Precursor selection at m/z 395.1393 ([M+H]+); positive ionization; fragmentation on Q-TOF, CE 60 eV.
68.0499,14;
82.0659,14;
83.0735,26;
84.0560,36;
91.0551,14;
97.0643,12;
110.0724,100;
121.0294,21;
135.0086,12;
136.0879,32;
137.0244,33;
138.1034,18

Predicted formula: C17H22N4O5S. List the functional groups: carboxylic acid; sulfonamide; benzene ring; piperidine. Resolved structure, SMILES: CCOc1ccc(S(=O)(=O)N2CCCC(c3nncn3C)C2)cc1C(=O)O. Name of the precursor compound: 2-ethoxy-5-{[3-(4-methyl-4H-1,2,4-triazol-3-yl)piperidin-1-yl]sulfonyl}benzoic acid.
